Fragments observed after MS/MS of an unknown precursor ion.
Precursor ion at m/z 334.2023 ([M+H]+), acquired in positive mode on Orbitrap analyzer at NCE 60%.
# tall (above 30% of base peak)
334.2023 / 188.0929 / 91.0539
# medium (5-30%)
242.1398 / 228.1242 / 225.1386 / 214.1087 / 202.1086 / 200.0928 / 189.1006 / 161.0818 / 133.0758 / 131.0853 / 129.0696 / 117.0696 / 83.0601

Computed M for [M+H]+: 334.2023 - 1.0073 = 333.1950
Formula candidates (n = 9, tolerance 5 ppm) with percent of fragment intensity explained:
C20H23N5 -1.0 ppm, 100%
C12H27N7O2S +1.0 ppm, 38%
C19H27NO4 +3.0 ppm, 36%
C17H24FN5O -4.4 ppm, 100%
Rather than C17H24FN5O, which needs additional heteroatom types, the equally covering C20H23N5 is selected (-1.0 ppm, RDBE 12).
Fragment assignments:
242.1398 C13H16N5+, loss of toluene (C7H8)
188.0929 C9H10N5+, loss of C11H14
117.0696 C9H9+, loss of C11H15N5
91.0539 C7H7+, loss of C13H17N5; benzyl/tropylium
83.0601 C4H7N2+, loss of C16H17N3
Product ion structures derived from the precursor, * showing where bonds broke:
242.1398 *C1CCN(c2cc(-n3cc(C)cn3)ncn2)CC1
91.0539 *Cc1ccccc1
83.0601 *n1cc(C)cn1
The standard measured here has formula C20H23N5 and structure Cc1cnn(-c2cc(N3CCC(Cc4ccccc4)CC3)ncn2)c1.
